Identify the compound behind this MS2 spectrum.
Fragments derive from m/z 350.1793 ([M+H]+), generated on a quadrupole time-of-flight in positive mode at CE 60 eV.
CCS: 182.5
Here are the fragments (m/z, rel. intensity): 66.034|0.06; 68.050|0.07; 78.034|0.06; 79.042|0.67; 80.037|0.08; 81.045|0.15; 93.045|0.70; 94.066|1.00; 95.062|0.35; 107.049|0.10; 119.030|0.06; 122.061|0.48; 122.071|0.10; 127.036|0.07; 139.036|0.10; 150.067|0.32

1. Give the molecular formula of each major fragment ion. 150.067 C7H8N3O+; 139.036 C8H5F2+; 122.071 C6H8N3+; 93.045 C5H5N2+; 81.045 C4H5N2+
2. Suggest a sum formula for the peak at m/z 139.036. C8H5F2+
3. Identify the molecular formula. C17H21F2N5O
4. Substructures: amide, tertiary amine, aniline nitrogen, benzene ring, aryl fluoride
5. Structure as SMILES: CN(C)c1ccc(C(=O)NCC(c2c(F)cccc2F)N(C)C)nn1
6. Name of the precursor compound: N-[2-(2,6-difluorophenyl)-2-(dimethylamino)ethyl]-6-(dimethylamino)pyridazine-3-carboxamide
